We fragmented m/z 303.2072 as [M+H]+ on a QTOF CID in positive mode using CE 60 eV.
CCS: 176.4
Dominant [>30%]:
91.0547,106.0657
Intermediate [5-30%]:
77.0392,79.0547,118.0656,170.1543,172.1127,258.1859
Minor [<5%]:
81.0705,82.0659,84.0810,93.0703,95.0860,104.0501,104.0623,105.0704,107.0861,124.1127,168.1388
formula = C18H26N2O2
smiles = NC(C(=O)N1CCC(C2CCOCC2)CC1)c1ccccc1
